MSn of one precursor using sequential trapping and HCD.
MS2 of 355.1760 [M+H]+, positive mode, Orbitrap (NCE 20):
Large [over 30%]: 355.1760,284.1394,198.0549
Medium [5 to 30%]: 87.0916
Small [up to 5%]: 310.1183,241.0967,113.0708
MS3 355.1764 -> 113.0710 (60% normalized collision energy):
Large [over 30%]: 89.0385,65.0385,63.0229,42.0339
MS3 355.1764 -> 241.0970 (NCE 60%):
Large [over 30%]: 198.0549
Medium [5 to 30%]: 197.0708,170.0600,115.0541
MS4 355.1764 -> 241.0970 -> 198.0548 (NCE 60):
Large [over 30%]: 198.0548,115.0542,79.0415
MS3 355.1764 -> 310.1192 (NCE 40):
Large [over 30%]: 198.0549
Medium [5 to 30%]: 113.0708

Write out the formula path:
C19H23N4O3+ -(C14H14N2O2)-> C5H9N2O+
C19H23N4O3+ -(C5H10N2O)-> C14H13N2O2+ -(C2H5N)-> C12H8NO2+
C19H23N4O3+ -(C2H7N)-> C17H16N3O3+
{"formula": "C19H22N4O3", "smiles": "CCNC(=O)N1CCN(C(=O)c2cnccc2Oc2ccccc2)CC1"}
